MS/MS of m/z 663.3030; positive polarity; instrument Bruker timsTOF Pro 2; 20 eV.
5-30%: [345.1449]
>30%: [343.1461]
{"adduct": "[2M+Na]+", "neutral_mass": "320.1558", "formula": "C17H24N2O2S"}
